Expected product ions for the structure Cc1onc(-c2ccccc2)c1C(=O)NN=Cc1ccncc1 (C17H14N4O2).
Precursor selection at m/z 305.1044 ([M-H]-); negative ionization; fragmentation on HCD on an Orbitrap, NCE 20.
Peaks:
s over 30%: m/z 305.105 [C17H13N4O2-]
m 5 to 30%: m/z 158.061 [C10H8NO-] 200.059 [C11H8N2O2-] 201.066 [C11H9N2O2-]
w up to 5%: m/z 83.013 120.057 [C6H6N3-] 235.087
